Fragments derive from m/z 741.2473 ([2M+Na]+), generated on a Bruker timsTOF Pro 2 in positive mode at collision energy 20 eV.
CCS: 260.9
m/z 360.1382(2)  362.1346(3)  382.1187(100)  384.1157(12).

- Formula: C20H22ClNO3
- Deduce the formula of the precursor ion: C40H44Cl2N2NaO6+
